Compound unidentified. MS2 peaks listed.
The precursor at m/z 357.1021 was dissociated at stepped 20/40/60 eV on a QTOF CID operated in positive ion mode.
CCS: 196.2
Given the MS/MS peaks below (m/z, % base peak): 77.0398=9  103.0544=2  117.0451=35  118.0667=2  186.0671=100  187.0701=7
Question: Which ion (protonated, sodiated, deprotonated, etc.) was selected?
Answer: [M+H]+
Question: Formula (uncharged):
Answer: C17H16N4O3S
Question: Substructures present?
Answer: amide; benzene ring
Question: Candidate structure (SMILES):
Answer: Cc1nn(-c2ccccc2)nc1C(=O)Nc1cccc(S(C)(=O)=O)c1
